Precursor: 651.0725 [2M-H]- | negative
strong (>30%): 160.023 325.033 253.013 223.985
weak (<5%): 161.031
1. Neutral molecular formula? C13H14N2O4S2
2. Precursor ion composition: C26H27N4O8S4-
3. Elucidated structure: C(C)(C(=O)O)N(C)S(=O)(=O)c1csc(-c2ccccc2)n1
4. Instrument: Bruker timsTOF Pro 2
5. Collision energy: 40 eV
6. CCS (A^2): 228.9
